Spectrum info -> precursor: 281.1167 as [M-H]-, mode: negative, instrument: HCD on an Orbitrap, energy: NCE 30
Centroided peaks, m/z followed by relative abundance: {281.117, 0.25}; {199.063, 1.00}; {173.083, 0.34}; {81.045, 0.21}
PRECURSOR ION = C14H13N6O-
FORMULA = C14H14N6O
RDBE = 11
SMILES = Cc1nc(-c2cccc(NC(=O)c3cnn(C)c3)c2)n[nH]1
NAME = 1-methyl-N-[3-(5-methyl-1H-1,2,4-triazol-3-yl)phenyl]-1H-pyrazole-4-carboxamide
